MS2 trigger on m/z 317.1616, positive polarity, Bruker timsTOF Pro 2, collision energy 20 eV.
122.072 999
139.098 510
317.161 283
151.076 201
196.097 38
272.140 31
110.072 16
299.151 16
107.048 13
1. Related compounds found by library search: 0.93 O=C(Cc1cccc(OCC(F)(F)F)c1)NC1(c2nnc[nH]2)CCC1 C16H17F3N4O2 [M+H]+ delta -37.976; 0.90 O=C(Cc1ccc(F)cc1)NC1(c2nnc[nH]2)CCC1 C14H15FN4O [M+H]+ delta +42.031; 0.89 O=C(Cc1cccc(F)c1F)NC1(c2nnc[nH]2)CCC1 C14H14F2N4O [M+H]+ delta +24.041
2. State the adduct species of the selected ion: [M+H]+
3. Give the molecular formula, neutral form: C16H20N4O3
4. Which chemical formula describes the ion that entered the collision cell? C16H21N4O3+
5. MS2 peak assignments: 196.097 C10H14NO3+, 151.076 C9H11O2+, 139.098 C6H11N4+, 122.072 C6H8N3+
6. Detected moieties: amide, methoxy, benzene ring
7. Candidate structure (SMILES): COc1ccc(CC(=O)NC2(c3nnc[nH]3)CCC2)cc1OC
